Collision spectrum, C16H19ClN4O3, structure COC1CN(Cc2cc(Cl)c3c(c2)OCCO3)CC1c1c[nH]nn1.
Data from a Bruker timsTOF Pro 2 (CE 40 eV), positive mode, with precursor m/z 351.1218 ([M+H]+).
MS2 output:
91.0541 4 C7H7+
155.0265 8 C8H8ClO+
157.0056 6 C7H6ClO2+
165.0108 3 C9H6ClO+
183.0214 100 C9H8ClO2+
CCS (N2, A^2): 183.8
